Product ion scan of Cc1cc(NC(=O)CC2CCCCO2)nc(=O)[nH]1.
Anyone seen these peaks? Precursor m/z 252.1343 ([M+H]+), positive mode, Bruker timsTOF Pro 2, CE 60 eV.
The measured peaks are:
BIG PEAKS: 109.040; 126.067; 108.056; 85.065; 83.061 | MID-SIZE PEAKS: 67.029; 67.055; 66.034 | SMALL PEAKS: 69.008; 68.013; 65.038
CCS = 157.9
